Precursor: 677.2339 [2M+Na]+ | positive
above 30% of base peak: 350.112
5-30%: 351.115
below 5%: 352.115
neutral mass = 327.1219
formula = C17H17N3O4
fragments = 350.112 C17H17N3NaO4+
instrument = Bruker timsTOF Pro 2
collision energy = 40 eV
ccs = 249.3
